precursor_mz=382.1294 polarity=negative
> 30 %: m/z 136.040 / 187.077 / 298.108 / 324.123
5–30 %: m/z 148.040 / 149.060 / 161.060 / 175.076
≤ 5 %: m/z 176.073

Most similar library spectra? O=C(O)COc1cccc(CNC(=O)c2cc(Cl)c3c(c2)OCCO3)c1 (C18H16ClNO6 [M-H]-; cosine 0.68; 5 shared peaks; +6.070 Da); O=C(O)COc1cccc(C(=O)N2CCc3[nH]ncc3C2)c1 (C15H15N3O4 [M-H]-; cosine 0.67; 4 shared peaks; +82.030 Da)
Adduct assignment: [M-H]-
What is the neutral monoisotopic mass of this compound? 383.1369
Molecular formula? C21H21NO6
MS2 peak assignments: 324.123 C19H18NO4-; 298.108 C17H16NO4-; 187.077 C12H11O2-; 175.076 C11H11O2-; 161.060 C10H9O2-; 149.060 C9H9O2-; 148.040 C8H6NO2-; 136.040 C7H6NO2-
Elucidated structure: O=C(O)COc1cccc(C(=O)N2CCCC2c2cccc3c2OCCO3)c1
Which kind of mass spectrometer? Bruker timsTOF Pro 2
Collision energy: 40 eV
CCS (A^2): 197.8
